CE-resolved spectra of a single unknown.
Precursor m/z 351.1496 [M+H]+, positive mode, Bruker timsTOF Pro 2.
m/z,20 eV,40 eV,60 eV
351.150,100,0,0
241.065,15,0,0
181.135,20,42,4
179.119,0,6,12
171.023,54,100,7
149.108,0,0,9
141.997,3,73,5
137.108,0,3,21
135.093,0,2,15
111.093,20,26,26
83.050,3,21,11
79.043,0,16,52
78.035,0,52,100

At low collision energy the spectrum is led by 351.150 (C16H23N4O3S+); at high energy, 78.035 (C5H4N+) takes over.
Suggest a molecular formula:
C16H22N4O3S
Annotated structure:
Cc1nn(C)c(C)c1C1OCCC1CNS(=O)(=O)c1cccnc1
Which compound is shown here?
N-{[(2S,3R)-2-(1,3,5-trimethyl-1H-pyrazol-4-yl)oxolan-3-yl]methyl}pyridine-3-sulfonamide
